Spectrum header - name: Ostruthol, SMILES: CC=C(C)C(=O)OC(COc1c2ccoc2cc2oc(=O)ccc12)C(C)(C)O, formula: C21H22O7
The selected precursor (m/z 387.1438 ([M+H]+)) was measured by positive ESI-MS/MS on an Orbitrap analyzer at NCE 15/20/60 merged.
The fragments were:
DOMINANT (above 30% of base peak): [55.0540 [C4H7+],83.0488 [C5H7O+],185.1173 [C10H17O3+]]
INTERMEDIATE (5-30%): [167.1067 [C10H15O2+],387.1445 [C21H23O7+]]
MINOR (below 5%): [369.1337 [C21H21O6+]]
